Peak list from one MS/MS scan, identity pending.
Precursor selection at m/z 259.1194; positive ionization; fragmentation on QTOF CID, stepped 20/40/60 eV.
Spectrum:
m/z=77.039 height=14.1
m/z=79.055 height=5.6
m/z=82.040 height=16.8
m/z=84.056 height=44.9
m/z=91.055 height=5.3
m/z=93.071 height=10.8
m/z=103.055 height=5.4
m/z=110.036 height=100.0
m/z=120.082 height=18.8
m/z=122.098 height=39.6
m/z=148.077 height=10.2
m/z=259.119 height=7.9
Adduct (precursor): [M+H]+
Neutral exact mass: 258.1117
Calculated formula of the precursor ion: C13H15N4O2+
Key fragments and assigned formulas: 148.077 C9H10NO+; 122.098 C8H12N+; 120.082 C8H10N+; 110.036 C4H4N3O+; 93.071 C7H9+; 84.056 C3H6N3+; 82.040 C3H4N3+; 77.039 C6H5+
Propose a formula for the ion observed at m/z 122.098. C8H12N+
Single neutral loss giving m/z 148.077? C4H5N3O
Informative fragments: 91.055 = benzyl/tropylium; 77.039 = phenyl
What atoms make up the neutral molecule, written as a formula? C13H14N4O2
Ring/double-bond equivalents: 9
Can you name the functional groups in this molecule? amide, benzene ring, pyrazole
Enter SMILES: CCc1ccc(NC(=O)C(=O)Nc2cc[nH]n2)cc1
